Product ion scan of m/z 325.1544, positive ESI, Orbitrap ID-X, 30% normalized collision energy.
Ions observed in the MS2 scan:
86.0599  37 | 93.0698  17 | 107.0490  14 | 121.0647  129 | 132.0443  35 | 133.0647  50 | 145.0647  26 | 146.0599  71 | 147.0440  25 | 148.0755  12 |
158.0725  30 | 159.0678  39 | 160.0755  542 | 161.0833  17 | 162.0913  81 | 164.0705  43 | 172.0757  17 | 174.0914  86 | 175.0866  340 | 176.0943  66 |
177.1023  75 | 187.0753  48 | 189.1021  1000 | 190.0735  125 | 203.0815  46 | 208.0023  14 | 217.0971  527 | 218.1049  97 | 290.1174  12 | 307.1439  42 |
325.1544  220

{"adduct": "[M+H]+", "neutral_mass": "324.1474", "precursor_ion": "C19H21N2O3+", "fragments": "217.0971 C12H13N2O2+, 189.1021 C11H13N2O+, 160.0755 C10H10NO+", "formula": "C19H20N2O3", "rdbe": "11", "groups": "amide; benzene ring", "smiles": "Cc1ccc(OCC(=O)NN=C2CCOc3c(C)cccc32)cc1"}
